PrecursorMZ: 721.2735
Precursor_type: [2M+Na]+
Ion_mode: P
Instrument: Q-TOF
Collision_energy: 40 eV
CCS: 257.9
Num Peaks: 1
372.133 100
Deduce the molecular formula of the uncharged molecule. C20H19N3O3.
